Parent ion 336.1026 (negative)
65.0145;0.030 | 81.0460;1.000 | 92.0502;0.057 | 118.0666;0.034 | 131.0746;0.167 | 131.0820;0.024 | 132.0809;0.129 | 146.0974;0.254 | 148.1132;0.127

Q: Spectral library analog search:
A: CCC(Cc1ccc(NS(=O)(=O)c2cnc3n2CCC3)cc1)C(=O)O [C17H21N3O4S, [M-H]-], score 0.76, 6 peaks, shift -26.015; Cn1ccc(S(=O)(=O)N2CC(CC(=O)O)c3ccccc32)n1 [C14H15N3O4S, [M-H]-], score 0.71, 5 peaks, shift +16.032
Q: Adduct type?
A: [M-H]-
Q: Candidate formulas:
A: C15H19N3O4S (+0.7 ppm), C15H16FN3O5 (+7.3 ppm), C11H15N9O2S (+8.7 ppm); 67 CHNOPSFCl formulas within 10 ppm
Q: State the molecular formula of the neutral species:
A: C15H19N3O4S
Q: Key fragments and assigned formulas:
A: 148.1132 C10H14N-; 146.0974 C10H12N-; 132.0809 C9H10N-; 131.0746 C9H9N-; 81.0460 C4H5N2-
Q: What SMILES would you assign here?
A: CCC(Cc1ccc(NS(=O)(=O)c2ccn(C)n2)cc1)C(=O)O
Q: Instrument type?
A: Bruker timsTOF Pro 2
Q: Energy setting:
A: 60 eV
Q: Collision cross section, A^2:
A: 168.4
